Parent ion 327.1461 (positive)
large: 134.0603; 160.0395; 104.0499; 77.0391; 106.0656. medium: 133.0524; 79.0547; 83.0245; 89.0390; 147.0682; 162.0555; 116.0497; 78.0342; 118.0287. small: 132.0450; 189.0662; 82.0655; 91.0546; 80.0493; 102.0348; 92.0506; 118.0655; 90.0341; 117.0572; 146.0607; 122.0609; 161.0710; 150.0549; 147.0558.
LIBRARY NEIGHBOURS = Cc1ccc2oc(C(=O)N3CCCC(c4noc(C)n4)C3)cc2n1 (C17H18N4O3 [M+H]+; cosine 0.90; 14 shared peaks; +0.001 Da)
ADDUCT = [M+H]+
FORMULA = C17H18N4O3
SMILES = Cc1ccc2oc(C(=O)N3CCC(c4nc(C)no4)CC3)cc2n1
INSTRUMENT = Bruker timsTOF Pro 2
COLLISION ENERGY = 60 eV
CCS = 187.4
